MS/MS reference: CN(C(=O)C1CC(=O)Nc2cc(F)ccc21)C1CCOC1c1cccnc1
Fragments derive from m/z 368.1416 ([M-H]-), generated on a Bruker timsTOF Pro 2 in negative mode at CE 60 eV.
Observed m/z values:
164.0515 402 C9H7FNO-
162.0354 999
149.0275 62
146.0401 217 C9H5FN-
142.0306 60
134.0411 371 C8H5FN-
114.0335 52 C8H4N-
78.0336 65 C5H4N-
